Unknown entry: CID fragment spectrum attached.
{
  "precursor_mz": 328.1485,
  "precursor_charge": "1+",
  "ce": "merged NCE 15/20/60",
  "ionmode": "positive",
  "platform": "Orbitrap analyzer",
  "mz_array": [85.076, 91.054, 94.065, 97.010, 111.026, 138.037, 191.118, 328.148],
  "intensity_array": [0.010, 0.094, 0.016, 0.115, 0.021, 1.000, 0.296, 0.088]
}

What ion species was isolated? [M+H]+. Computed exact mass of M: 327.1405. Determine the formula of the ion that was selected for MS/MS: C18H22N3OS+. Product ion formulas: 191.118 C11H15N2O+, 138.037 C7H8NS+, 91.054 C7H7+. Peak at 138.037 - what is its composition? C7H8NS+. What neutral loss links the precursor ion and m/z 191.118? C7H7NS. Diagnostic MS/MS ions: 91.054 = benzyl/tropylium. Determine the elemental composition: C18H21N3OS. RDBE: 10. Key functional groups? lactam, tertiary amine, benzene ring, piperazine, thiazole. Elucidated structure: O=C1CN(Cc2nc3c(s2)CCC3)CCN1Cc1ccccc1.
